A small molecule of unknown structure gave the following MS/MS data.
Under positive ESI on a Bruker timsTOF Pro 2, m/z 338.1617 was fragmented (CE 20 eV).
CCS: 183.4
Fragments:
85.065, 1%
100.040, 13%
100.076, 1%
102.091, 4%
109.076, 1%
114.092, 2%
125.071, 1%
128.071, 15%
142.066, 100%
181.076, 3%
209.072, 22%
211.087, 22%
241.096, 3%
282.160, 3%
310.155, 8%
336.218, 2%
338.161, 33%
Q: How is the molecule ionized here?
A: [M+H]+
Q: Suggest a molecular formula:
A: C18H19N5O2
Q: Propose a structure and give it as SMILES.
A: COC1CCN(C(=O)c2cn(Cc3ccc4ncccc4c3)nn2)C1
